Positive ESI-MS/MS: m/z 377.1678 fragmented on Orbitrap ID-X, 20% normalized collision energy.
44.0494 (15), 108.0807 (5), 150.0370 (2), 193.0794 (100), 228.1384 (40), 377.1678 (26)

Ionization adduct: [M+H]+
Chemical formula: C23H24N2OS
Give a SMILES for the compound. Cc1ccccc1NC(S)=NCCOc1ccccc1Cc1ccccc1
